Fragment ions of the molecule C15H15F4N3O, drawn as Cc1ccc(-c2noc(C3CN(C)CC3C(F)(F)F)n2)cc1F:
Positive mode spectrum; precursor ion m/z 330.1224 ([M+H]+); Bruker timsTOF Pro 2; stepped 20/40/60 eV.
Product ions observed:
330.1232: 100; 152.0692: 30
180.0638: 19; 109.0455: 14
163.0676: 14; 103.0361: 10
112.0565: 10; 83.0294: 7
Collision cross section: 177.5
